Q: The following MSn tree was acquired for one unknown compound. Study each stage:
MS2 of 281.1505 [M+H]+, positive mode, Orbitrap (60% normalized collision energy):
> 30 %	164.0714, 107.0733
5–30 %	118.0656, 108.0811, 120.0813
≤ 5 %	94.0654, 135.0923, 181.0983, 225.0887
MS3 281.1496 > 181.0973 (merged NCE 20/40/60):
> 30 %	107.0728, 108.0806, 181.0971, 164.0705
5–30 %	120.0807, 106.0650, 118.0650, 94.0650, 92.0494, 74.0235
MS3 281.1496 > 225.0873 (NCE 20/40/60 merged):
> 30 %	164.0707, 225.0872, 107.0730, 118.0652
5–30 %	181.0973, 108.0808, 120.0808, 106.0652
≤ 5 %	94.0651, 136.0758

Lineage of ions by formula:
C14H21N2O4+ -(C5H8O2)-> C9H13N2O2+
C14H21N2O4+ -(C4H8)-> C10H13N2O4+
1. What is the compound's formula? C14H20N2O4
2. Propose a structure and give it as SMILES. Cc1cc(CC(NC(=O)OC(C)(C)C)C(=O)O)ccn1
